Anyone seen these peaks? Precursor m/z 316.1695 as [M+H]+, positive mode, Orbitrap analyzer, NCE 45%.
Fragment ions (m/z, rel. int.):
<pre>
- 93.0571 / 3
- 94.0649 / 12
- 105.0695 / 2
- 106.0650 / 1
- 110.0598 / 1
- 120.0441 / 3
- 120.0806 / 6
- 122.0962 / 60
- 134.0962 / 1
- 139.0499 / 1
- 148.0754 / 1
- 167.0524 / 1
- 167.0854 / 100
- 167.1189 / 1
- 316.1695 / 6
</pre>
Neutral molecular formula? C22H21NO. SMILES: CCN(C(=O)Cc1ccc(-c2ccccc2)cc1)c1ccccc1.
